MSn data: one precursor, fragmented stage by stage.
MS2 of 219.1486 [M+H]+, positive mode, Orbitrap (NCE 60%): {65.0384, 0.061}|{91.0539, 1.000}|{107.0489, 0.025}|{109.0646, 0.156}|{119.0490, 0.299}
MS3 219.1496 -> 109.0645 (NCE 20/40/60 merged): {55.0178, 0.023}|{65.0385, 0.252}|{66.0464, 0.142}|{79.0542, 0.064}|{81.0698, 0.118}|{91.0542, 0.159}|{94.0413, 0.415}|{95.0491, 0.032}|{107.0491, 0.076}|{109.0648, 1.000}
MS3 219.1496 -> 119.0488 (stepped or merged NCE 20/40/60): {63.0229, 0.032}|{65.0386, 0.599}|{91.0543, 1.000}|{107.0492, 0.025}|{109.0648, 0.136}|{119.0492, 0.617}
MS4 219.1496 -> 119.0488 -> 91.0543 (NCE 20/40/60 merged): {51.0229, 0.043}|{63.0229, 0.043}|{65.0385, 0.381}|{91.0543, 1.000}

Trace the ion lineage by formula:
C13H19N2O+ -(C5H12N2)-> C8H7O+ -(CO)-> C7H7+
Formula: C13H18N2O
Smiles: Cc1ccccc1C(=O)N1CCC(N)CC1
Name: 1-(2-METHYLBENZOYL)PIPERIDIN-4-AMINE
